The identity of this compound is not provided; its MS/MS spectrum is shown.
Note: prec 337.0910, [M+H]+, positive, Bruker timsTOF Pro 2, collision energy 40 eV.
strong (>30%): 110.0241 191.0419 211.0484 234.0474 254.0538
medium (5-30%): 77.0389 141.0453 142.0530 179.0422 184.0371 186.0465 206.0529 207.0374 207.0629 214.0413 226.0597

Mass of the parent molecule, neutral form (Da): 336.0834. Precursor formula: C15H12F3N4O2+. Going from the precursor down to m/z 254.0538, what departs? C4H5NO. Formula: C15H11F3N4O2. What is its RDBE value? 11. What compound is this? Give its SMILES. c1(C(=O)Nc2cnn(-c3ccccc3)c2C(F)(F)F)cc(C)on1. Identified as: 5-methyl-N-[1-phenyl-5-(trifluoromethyl)-1H-pyrazol-4-yl]-1,2-oxazole-3-carboxamide.
